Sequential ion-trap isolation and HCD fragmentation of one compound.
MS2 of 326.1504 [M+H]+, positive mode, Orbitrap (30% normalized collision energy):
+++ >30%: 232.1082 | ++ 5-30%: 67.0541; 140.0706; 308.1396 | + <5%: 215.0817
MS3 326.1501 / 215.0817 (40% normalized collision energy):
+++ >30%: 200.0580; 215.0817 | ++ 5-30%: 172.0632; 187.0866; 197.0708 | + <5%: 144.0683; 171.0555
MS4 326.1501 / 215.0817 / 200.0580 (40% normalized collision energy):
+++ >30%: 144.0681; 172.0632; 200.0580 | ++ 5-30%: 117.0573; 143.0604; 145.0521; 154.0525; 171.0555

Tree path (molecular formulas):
C18H20N3O3+, minus C6H9NO gives C12H11N2O2+, minus CH3 gives C11H8N2O2+
FORMULA: C18H19N3O3
SMILES: COc1cccc(Cn2cccc(NC(=O)C3CC=CC3)c2=O)n1
